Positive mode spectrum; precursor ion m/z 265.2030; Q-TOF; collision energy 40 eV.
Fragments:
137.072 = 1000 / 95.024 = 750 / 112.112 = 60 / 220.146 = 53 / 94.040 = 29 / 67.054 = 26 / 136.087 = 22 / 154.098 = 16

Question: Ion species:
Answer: [M+H]+
Question: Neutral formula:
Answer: C14H24N4O
Question: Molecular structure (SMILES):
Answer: CC(C)n1ccc(C(=O)NC2CCCC2N(C)C)n1
